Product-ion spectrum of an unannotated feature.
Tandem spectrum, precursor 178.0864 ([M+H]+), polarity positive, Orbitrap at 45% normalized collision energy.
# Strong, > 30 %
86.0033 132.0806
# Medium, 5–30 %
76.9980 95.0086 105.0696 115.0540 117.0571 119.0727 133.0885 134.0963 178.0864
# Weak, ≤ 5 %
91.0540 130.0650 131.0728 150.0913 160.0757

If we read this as [M+H]+, the neutral should be 178.0864 - 1.0073 = 177.0791 Da.
Exactly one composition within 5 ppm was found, C10H11NO2, at +0.8 ppm and RDBE 6.
Sub-formulas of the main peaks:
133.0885 C9H11N+, loss of CHO2
132.0806 C9H10N+, loss of formic acid (or H2O + CO) (CH2O2)
117.0571 C8H7N+, loss of C2H5O2
115.0540 C9H7+, loss of CH5NO2
105.0696 C8H9+, loss of C2H3NO2
Explained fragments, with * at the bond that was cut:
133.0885 *Cc1ccc2c(c1)NCC2
132.0806 *Cc1ccc2c(c1)NCC2
117.0571 *c1ccc2c(c1)NCC2
Structure: OC(=O)Cc1ccc2c(c1)NCC2 (C10H11NO2).
